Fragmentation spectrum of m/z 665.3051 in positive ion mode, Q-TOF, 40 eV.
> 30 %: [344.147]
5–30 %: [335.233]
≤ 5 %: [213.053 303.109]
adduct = [2M+Na]+
formula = C17H23NO5
smiles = C=CCOc1ccc(C(=O)N2CCCC(O)(CO)C2)cc1OC
name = 3-(hydroxymethyl)-1-[3-methoxy-4-(prop-2-en-1-yloxy)benzoyl]piperidin-3-ol
